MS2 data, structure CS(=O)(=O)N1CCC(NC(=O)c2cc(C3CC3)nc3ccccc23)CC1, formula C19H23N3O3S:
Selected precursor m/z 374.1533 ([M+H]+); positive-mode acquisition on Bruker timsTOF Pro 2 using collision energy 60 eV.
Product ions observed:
128.050:8|154.066:10|167.073:19|168.081:38|169.090:100|182.097:13|183.105:63|185.110:9|195.095:7|196.112:17|210.128:22|211.125:21|213.103:46|224.144:7|237.103:9|251.118:9
Ion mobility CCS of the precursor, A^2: 185.6
